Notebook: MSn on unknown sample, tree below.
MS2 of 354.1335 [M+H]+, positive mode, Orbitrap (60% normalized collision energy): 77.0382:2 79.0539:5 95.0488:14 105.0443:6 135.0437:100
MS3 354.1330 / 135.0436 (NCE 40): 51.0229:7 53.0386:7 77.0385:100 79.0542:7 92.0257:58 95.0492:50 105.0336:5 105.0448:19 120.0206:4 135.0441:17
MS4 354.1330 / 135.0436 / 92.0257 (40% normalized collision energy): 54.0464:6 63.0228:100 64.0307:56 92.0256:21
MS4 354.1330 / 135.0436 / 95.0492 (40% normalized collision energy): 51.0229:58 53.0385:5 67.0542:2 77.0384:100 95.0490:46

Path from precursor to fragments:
C20H20NO5+, minus C12H13NO3 gives C8H7O2+, minus C2H3O gives C6H4O+
C20H20NO5+, minus C12H13NO3 gives C8H7O2+, minus C2O gives C6H7O+
formula	C20H19NO5
class	Organoheterocyclic compounds > Benzofurans
smiles	CCOC(=O)c1oc2cc(NC(=O)c3ccccc3OC)ccc2c1C
